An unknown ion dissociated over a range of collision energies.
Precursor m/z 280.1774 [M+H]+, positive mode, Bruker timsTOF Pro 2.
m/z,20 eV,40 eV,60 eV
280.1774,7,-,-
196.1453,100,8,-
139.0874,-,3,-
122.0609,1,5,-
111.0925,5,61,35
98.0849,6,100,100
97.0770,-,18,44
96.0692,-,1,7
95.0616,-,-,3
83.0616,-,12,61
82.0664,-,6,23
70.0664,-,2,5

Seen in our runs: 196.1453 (C10H18N3O+) tops the low-energy scan, 98.0849 (C5H10N2+) tops the high-energy scan.
1. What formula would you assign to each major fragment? 196.1453 C10H18N3O+, 111.0925 C6H11N2+, 98.0849 C5H10N2+, 97.0770 C5H9N2+, 83.0616 C4H7N2+, 82.0664 C5H8N+
2. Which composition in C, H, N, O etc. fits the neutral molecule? C13H21N5O2
3. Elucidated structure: C=CCNC(=O)CN1CCN(Cc2nnc(C)o2)CC1
